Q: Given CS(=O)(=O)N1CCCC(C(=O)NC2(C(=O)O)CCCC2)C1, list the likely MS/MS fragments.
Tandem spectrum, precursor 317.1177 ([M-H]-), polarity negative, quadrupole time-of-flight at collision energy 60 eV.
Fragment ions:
S > 30 %	93.9967 [CH4NO2S-] 78.9734 [HNO2S-] 128.0717 [C6H10NO2-]
M 5–30 %	78.9858 [CH3O2S-] 120.0127 [C3H6NO2S-] 126.0925 [C7H12NO-]
W ≤ 5 %	63.9614 [O2S-] 166.1233 [C10H16NO-]
CCS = 173.4
